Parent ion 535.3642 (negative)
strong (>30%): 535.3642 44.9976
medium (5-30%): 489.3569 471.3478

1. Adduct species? [M+HCOO]-
2. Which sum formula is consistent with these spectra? C30H50O5
3. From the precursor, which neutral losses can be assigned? CH2O2 (formic acid from the adduct) to 489.3569
4. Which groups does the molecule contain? ketone; alcohol; steroid-type tetracycle
5. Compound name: Alisol A
6. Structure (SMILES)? CC(CC(O)C(O)C(C)(C)O)C1=C2CC(O)C3C4(C)CCC(=O)C(C)(C)C4CCC3(C)C2(C)CC1
7. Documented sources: Alisma plantago-aquatica
8. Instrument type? Orbitrap ID-X
9. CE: 20% (normalized)
